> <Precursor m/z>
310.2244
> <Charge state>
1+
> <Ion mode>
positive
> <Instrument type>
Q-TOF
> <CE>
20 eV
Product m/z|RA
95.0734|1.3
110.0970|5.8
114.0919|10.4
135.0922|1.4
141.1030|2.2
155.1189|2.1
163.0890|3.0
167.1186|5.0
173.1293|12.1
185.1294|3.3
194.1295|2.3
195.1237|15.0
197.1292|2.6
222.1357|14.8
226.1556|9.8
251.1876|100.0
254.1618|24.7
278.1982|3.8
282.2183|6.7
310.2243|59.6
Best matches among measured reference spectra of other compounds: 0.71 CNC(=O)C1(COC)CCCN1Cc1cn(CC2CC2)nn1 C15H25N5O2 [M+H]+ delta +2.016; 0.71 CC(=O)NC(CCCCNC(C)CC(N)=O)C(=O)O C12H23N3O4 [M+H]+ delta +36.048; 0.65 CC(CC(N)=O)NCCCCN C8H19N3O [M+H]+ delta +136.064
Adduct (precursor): [M+H]+
State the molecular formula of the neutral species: C15H27N5O2
Determine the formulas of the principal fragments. 254.1618 C11H20N5O2+; 251.1876 C13H23N4O+; 222.1357 C10H16N5O+; 195.1237 C9H15N4O+; 173.1293 C8H17N2O2+
Determine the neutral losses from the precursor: C4H8 (butene) to 254.1618
SMILES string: CNC(=O)C1(COC)CCCN1Cc1cn(C(C)(C)C)nn1
